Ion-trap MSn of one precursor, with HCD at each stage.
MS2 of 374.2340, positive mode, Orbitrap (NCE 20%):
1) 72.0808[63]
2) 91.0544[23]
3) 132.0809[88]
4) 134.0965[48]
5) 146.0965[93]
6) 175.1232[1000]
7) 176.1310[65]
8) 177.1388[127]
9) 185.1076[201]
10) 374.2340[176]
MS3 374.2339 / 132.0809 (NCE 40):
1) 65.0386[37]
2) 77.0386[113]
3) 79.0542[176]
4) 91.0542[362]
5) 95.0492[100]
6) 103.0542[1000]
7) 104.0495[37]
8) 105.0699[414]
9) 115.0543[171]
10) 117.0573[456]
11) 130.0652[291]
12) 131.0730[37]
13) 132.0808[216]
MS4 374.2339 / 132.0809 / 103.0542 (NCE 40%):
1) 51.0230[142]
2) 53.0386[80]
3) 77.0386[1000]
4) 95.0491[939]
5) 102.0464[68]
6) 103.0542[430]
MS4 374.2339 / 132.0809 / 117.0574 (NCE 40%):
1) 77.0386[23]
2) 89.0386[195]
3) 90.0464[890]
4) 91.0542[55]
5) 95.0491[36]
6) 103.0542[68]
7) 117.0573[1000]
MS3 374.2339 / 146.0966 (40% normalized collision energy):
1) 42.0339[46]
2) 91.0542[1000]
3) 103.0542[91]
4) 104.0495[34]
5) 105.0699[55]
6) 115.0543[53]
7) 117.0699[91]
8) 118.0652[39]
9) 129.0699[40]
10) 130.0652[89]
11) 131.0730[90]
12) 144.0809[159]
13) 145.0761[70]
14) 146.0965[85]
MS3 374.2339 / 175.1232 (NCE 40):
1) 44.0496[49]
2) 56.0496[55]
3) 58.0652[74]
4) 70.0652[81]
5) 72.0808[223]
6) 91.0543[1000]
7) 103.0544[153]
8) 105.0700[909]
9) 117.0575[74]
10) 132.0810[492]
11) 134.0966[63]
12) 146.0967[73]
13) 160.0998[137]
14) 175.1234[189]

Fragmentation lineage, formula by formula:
C23H28N5+, minus C14H18N4 gives C9H10N+, minus CH3N gives C8H7+
C23H28N5+, minus C14H18N4 gives C9H10N+, minus CH3 gives C8H7N+
C23H28N5+, minus C13H16N4 gives C10H12N+
C23H28N5+, minus C12H13N3 gives C11H15N2+
1. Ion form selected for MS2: [M+H]+
2. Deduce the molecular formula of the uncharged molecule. C23H27N5
3. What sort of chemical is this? Organoheterocyclic compounds > Azoles > Pyrazoles
4. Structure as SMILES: Cc1nn(-c2ccccc2)c(C)c1C=NN1CCN(Cc2ccccc2)CC1
5. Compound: SANT-1
